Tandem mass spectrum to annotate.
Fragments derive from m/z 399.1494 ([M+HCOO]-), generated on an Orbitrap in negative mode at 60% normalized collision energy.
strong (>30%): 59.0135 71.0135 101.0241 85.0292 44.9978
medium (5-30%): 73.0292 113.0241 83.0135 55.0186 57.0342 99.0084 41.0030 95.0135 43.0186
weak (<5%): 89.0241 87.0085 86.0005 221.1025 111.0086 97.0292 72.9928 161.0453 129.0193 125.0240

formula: C14H26O10
smiles: CCCOC1OC(CO)C(O)C(O)C1OC1OCC(O)C(O)C1O
